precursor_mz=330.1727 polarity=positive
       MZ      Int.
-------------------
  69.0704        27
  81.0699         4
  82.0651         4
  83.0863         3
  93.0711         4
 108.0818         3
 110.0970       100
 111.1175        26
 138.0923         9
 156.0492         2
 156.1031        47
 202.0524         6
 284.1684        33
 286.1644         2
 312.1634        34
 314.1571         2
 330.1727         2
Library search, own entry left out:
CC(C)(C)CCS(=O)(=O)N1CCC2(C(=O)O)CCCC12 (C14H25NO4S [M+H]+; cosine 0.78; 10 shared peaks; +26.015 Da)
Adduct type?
[M+H]+
Molecular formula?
C16H27NO4S
Assign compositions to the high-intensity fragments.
312.1634 C16H26NO3S+, 284.1684 C15H26NO2S+, 156.1031 C8H14NO2+, 110.0970 C7H12N+, 69.0704 C5H9+
What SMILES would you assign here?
CC1(CS(=O)(=O)N2CCC3(C(=O)O)CCCC23)CCCCC1
Which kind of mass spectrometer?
Bruker timsTOF Pro 2
Which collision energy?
stepped 20/40/60 eV
Collision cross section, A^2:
174.2
